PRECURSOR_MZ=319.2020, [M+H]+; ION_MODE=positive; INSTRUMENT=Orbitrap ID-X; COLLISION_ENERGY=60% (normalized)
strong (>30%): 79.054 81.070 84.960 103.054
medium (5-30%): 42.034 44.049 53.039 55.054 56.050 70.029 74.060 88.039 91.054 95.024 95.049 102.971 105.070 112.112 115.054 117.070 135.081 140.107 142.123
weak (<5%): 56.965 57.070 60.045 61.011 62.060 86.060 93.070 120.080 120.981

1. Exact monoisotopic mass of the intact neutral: 318.1943
2. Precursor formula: C18H27N2O3+
3. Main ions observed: 103.054 C8H7+, 81.070 C6H9+, 79.054 C6H7+
4. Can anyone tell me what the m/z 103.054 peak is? C8H7+
5. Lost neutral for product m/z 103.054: C10H20N2O3
6. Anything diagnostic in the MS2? 91.054 = benzyl/tropylium
7. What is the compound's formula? C18H26N2O3
8. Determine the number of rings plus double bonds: 7
9. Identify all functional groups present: methoxy; urea; benzene ring
10. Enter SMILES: COCC(NC(=O)N1CCOCC2(CCC2)C1)c1ccccc1
